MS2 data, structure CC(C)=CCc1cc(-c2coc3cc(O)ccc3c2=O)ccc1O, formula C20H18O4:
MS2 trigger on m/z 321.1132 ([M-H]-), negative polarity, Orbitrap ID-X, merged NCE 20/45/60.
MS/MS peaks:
strong (>30%): 321.112 [C20H17O4-]
medium (5-30%): 265.049 [C16H9O4-] 277.049
weak (<5%): 91.019 [C6H3O-] 135.008 145.029 [C9H5O2-] 208.052 [C14H8O2-] 209.060 [C14H9O2-] 221.060 [C15H9O2-] 223.039 [C14H7O3-] 237.055 [C15H9O3-]
